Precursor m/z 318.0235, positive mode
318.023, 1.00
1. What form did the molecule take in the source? [M+H]+
2. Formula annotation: C14H12BrN3O
3. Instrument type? Orbitrap ID-X
4. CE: 20% (normalized)
